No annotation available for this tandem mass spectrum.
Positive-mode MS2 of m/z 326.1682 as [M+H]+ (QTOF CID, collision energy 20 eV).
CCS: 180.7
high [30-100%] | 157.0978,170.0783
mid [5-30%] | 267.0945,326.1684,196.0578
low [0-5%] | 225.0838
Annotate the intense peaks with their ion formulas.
267.0945 C13H13F2N2O2+; 225.0838 C11H11F2N2O+; 196.0578 C10H8F2NO+; 170.0783 C9H10F2N+; 157.0978 C7H13N2O2+
Predicted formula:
C16H21F2N3O2
Which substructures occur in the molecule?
amide; urea; benzene ring; aryl fluoride
Structure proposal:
CCCNC(=O)CCNC(=O)N1CCc2c(F)ccc(F)c2C1
